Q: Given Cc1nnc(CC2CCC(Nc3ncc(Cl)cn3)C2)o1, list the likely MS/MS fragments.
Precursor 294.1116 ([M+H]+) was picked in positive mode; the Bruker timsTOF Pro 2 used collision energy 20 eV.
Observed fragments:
99.0560:7[C4H7N2O+] 130.0177:9[C4H5ClN3+] 165.1033:90[C9H13N2O+] 238.0749:19 252.1021:11[C11H15ClN5+] 276.1022:5[C13H15ClN5+] 294.1120:100[C13H17ClN5O+]
